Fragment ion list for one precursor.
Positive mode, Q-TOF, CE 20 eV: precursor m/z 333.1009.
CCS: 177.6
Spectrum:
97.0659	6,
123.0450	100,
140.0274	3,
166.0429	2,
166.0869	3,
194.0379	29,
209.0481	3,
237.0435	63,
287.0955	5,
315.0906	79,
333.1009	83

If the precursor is [M+H]+, then M = 333.1009 - 1.0073 = 332.0936 Da.
82 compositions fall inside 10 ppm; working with C17H17ClN2O3 (+2.6 ppm; RDBE 10).
Can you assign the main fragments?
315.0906 C17H16ClN2O2+, loss of water (H2O)
287.0955 C16H16ClN2O+, loss of CH2O2
237.0435 C11H10ClN2O2+, loss of C6H8O
209.0481 C10H10ClN2O+, loss of C7H8O2
194.0379 C10H9ClNO+, loss of C7H9NO2
123.0450 C7H7O2+, loss of C10H11ClN2O
97.0659 C6H9O+, loss of C11H9ClN2O2
Solution: N-[1-(2-chlorophenyl)-2-oxopyrrolidin-3-yl]-3,5-dimethylfuran-2-carboxamide (C17H17ClN2O3), SMILES c1(Cl)ccccc1N1CCC(NC(=O)c2oc(C)cc2C)C1=O.
